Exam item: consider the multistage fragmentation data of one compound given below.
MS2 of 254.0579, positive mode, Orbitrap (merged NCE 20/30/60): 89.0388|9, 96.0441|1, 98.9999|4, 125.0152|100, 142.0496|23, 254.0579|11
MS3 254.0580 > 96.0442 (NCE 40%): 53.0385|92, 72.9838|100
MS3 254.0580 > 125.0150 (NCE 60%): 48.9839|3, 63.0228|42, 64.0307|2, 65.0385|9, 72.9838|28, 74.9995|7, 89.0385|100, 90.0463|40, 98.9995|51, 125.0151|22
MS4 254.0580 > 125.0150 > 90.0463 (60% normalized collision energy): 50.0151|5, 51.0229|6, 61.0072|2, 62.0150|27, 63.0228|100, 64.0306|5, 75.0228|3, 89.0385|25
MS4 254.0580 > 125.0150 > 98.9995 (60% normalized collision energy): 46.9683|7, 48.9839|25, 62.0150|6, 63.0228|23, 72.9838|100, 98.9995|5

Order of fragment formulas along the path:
C12H13ClNO3+ -(C7H7ClO2)-> C5H6NO+
C12H13ClNO3+ -(C5H7NO3)-> C7H6Cl+ -(Cl)-> C7H6+
C12H13ClNO3+ -(C5H7NO3)-> C7H6Cl+ -(C2H2)-> C5H4Cl+
1. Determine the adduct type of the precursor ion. [M+H]+
2. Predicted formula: C12H12ClNO3
3. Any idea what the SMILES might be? O=C(O)C1CC(=O)N(Cc2ccc(Cl)cc2)C1
